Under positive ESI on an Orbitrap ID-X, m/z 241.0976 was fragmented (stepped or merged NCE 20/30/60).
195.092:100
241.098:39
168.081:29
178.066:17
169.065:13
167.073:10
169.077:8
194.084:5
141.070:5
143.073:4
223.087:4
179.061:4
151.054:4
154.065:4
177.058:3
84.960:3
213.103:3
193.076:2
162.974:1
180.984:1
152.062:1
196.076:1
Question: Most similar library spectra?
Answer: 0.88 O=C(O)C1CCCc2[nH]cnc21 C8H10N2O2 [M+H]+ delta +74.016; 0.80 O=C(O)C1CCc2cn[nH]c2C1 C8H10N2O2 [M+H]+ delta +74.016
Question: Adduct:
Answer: [M+H]+
Question: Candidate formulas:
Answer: C6H14ClFN6O (+0.7 ppm), C14H12N2O2 (+1.9 ppm), C8H18Cl2N4 (-2.2 ppm), C11H16ClF3 (+4.4 ppm); 8 CHNOPSFCl formulas within 5 ppm
Question: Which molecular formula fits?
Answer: C14H12N2O2
Question: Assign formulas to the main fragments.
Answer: 223.087 C14H11N2O+; 195.092 C13H11N2+; 194.084 C13H10N2+; 178.066 C13H8N+
Question: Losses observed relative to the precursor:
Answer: H2O (water) to 223.087, CH2O2 (formic acid (or H2O + CO)) to 195.092
Question: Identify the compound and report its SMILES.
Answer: Nc1ccc(C=Cc2cccc(C(=O)O)n2)cc1
